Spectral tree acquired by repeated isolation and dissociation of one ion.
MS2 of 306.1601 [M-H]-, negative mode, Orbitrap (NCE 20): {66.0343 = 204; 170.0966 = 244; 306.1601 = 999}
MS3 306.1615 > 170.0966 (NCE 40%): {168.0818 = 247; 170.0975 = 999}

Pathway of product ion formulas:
C19H20N3O- -(C7H8N2O)-> C12H12N-
formula: C19H21N3O
smiles: CC(C)c1cc(C(=O)NCCn2cccc2)c2ccccc2n1
